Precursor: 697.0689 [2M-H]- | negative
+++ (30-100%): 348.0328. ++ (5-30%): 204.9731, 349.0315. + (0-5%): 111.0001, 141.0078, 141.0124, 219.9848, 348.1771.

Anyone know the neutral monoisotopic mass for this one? 349.0387
What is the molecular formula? C13H16ClNO6S
Can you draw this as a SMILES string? COc1ccc(Cl)cc1S(=O)(=O)NC(C(=O)O)C1CCOC1
What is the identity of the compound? 2-(5-chloro-2-methoxybenzenesulfonamido)-2-(oxolan-3-yl)acetic acid
Instrument: Bruker timsTOF Pro 2
Which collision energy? 40 eV
CCS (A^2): 240.7
